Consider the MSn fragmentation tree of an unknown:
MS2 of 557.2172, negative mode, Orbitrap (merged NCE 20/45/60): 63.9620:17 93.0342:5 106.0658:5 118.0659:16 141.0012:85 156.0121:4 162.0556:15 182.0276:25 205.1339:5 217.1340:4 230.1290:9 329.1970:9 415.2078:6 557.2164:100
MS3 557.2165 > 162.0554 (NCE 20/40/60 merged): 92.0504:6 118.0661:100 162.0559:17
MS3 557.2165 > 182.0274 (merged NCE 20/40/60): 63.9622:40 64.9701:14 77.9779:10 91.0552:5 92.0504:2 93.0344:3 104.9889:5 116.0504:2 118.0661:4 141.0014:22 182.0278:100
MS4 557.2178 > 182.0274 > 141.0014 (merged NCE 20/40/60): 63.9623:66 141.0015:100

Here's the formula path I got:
C26H33N6O6S- -(C17H25N5O4S)-> C9H8NO2-
C26H33N6O6S- -(C18H25N5O4)-> C8H8NO2S- -(C2H3N)-> C6H5O2S-
- By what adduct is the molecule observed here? [M-H]-
- What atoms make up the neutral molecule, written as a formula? C26H34N6O6S
- Canonical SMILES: c1ccc(S(=O)(=O)N2CCCC2C(=O)NC(Cc2ccc(NC(=O)CCCCN=C(N)N)cc2)C(=O)O)cc1
